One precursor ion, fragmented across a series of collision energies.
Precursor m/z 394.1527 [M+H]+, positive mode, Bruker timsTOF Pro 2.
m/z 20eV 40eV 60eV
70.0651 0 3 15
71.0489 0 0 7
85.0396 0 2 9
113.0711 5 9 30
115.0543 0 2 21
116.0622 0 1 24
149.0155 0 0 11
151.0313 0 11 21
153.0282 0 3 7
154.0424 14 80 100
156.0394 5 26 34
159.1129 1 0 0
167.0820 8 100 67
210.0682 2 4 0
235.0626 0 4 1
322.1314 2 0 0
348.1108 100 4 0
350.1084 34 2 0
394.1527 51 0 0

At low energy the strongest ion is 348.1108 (C17H19ClN3O3+), but at high energy 154.0424 (C8H9ClN+) outgrows it.
fragments	348.1108 C17H19ClN3O3+; 167.0820 C8H11N2O2+; 154.0424 C8H9ClN+; 151.0313 C9H8Cl+; 149.0155 C9H6Cl+; 116.0622 C9H8+; 115.0543 C9H7+; 113.0711 C5H9N2O+
formula	C19H24ClN3O4
smiles	CCOC(=O)N1CCC(NC(=O)C2CC(=O)N(C)C2c2cccc(Cl)c2)C1
